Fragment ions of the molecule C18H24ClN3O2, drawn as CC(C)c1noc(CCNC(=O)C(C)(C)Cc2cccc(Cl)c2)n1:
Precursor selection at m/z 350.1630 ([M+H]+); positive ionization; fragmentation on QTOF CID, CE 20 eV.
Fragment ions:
[167.0632,100] [350.1636,54] [139.0876,29] [212.0844,26] [125.0162,15] [332.1529,4] [156.1146,3]
